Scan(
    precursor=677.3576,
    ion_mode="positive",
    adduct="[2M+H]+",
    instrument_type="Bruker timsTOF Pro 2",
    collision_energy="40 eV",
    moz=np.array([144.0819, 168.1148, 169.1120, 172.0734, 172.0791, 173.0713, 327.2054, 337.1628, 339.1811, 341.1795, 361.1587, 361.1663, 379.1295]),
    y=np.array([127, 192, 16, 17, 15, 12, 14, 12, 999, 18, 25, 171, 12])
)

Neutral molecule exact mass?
338.1743
Which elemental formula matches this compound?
C19H22N4O2
What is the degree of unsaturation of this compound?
11
List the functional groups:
amide; benzene ring; indole; piperidine
Structure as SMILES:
Cc1nc(C2CCCN(C(=O)Cc3cn(C)c4ccccc34)C2)no1
